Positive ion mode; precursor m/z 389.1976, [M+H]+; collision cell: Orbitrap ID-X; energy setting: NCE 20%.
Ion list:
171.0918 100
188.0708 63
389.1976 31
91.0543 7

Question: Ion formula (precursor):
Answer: C23H25N4O2+
Question: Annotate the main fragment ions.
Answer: 188.0708 C11H10NO2+; 171.0918 C11H11N2+; 91.0543 C7H7+
Question: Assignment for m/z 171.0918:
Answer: C11H11N2+
Question: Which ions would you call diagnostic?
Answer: 91.0543 = benzyl/tropylium
Question: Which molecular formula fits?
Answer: C23H24N4O2
Question: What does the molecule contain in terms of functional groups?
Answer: amide; benzene ring; imidazole
Question: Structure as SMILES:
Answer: CC(=O)N1CCc2cc(C(=O)N(C)Cc3nccn3Cc3ccccc3)ccc21
